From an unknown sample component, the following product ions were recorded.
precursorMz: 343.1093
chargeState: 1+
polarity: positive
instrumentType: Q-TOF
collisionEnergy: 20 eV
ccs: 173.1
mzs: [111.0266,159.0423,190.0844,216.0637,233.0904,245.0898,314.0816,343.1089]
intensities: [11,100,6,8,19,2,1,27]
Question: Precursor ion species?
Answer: [M+H]+
Question: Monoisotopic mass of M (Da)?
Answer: 342.1014
Question: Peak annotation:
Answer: 233.0904 C10H12F3N2O+, 216.0637 C10H9F3NO+, 190.0844 C9H11F3N+, 159.0423 C8H6F3+, 111.0266 C6H7S+
Question: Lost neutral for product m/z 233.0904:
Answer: C6H6S
Question: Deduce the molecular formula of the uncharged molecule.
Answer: C16H17F3N2OS
Question: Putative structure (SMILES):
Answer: CN(Cc1ccc(C(F)(F)F)cc1)C(=O)NCCc1cccs1
